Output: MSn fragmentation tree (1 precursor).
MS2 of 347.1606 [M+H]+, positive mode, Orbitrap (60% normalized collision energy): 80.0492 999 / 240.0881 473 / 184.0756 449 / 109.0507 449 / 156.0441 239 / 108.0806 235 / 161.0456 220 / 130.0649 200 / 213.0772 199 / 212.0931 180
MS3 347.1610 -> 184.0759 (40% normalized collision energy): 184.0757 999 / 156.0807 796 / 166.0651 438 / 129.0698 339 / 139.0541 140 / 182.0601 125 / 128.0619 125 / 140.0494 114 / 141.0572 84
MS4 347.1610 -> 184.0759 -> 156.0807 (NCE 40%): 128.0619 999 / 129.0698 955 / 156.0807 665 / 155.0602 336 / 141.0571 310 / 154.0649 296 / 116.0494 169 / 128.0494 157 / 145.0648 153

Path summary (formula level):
C19H19N6O+ -(C7H9N5)-> C12H10NO+ -(CO)-> C11H10N+
Best-fit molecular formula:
C19H18N6O
Molecular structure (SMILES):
CC1=C(C(=O)Nc2ccccc2C)C(c2cccnc2)n2ncnc2N1
